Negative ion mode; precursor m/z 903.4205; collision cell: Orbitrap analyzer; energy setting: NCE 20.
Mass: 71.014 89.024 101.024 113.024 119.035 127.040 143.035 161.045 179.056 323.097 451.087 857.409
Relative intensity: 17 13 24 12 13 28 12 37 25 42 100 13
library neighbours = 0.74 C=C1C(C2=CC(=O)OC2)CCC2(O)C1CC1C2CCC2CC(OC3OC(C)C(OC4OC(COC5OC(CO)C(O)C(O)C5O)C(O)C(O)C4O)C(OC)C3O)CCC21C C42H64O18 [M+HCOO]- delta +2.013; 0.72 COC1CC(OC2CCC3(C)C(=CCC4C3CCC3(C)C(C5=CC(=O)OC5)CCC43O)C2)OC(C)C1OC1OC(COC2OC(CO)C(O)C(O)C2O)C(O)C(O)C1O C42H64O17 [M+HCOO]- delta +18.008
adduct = [M+HCOO]-
neutral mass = 858.4249
formula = C42H66O18
fragments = 323.097 C12H19O10-; 161.045 C6H9O5-; 127.040 C6H7O3-
groups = lactone; alcohol; methoxy; glycoside; steroid-type tetracycle
smiles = COC1CC(OC2CCC3(C)C(CCC4C3CCC3(C)C(C5=CC(=O)OC5)C(O)CC43O)C2)OC(C)C1OC1OC(COC2OC(CO)C(O)C(O)C2O)C(O)C(O)C1O
